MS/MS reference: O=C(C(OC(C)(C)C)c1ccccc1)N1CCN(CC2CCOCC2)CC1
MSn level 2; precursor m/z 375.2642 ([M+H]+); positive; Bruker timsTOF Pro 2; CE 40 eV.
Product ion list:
productMz = np.array([79.0549, 84.0688, 91.0549, 97.0653, 97.0765, 99.0814, 107.0495, 182.1416, 183.1492, 185.1653, 273.1966, 301.1917])
h = np.array([18, 17, 16, 13, 19, 27, 48, 100, 68, 9, 78, 21])
Ion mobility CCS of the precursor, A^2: 197.0
